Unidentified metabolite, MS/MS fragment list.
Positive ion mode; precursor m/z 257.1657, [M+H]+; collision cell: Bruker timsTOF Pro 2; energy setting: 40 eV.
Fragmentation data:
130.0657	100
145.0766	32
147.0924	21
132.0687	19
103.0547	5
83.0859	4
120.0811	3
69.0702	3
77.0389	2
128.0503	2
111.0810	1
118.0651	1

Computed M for [M+H]+: 257.1657 - 1.0073 = 256.1584
Tolerance 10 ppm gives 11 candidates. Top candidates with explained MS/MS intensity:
C16H20N2O +3.4 ppm, 99%
C6H21FN8S -3.8 ppm, 19%
C6H18F2N8O +4.9 ppm, 19%
C9H17FN8 +9.4 ppm, 30%
Scoring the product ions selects C16H20N2O (mass error +3.4 ppm, RDBE 8).
Explaining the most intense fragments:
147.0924 C9H11N2+, loss of C7H10O
145.0766 C9H9N2+, loss of C7H12O
132.0687 C8H8N2+, loss of C8H13O
130.0657 C9H8N+, loss of C7H13NO
83.0859 C6H11+, loss of C10H10N2O
69.0702 C5H9+, loss of C11H12N2O
Solution: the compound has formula C16H20N2O and SMILES C=CC(C)(C)CC(=O)Nc1c(C)[nH]c2ccccc12.
Be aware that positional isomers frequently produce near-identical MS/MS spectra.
